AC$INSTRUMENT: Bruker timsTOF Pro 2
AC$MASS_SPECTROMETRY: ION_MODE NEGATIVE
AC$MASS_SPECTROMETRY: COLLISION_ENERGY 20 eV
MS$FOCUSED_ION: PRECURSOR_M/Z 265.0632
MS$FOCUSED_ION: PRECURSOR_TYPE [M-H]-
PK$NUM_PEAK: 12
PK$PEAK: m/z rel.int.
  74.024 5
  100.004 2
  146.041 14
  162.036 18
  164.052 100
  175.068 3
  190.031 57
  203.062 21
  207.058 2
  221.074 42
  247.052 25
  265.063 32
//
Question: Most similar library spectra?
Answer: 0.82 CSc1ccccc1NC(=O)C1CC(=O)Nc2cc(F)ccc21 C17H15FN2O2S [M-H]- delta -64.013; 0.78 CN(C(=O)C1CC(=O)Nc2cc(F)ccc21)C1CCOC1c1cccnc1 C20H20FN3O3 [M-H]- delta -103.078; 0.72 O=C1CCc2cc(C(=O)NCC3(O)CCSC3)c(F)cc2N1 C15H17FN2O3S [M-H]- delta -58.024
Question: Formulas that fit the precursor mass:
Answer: C12H11FN2O4 (+0.7 ppm), C7H11F5N2O3 (+5.6 ppm), C10H8F2N6O (-8.6 ppm); 33 CHNOPSFCl formulas within 10 ppm
Question: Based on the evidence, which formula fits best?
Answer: C12H11FN2O4
Question: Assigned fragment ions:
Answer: 247.052 C12H8FN2O3-, 221.074 C11H10FN2O2-, 203.062 C11H8FN2O-, 190.031 C10H5FNO2-, 164.052 C9H7FNO-, 162.036 C9H5FNO-, 146.041 C9H5FN-, 74.024 C2H4NO2-
Question: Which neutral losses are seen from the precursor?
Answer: H2O (water) to 247.052, CO2 (carbon dioxide) to 221.074, C2H5NO2 (glycine) to 190.031
Question: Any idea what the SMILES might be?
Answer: c12ccc(F)cc1NC(=O)CC2C(=O)NCC(=O)O
